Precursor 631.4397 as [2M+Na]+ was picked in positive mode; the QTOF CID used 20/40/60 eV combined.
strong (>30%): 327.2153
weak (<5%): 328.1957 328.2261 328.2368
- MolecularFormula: C17H28N4O
- Annotate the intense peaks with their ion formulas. 327.2153 C17H28N4NaO+
- Equivalents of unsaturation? 6
